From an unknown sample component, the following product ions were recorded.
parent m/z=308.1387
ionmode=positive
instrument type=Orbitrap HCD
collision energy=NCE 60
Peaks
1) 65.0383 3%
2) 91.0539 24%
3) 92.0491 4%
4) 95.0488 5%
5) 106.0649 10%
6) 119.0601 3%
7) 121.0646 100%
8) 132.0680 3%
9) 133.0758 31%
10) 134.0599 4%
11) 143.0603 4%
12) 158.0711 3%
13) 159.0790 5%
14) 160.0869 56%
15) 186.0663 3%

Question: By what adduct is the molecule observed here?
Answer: [M+H]+
Question: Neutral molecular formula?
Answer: C18H17N3O2
Question: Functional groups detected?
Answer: amide, methoxy, benzene ring, pyrazole
Question: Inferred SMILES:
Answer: COc1cccc(CC(=O)Nc2ccc(-c3ccn[nH]3)cc2)c1
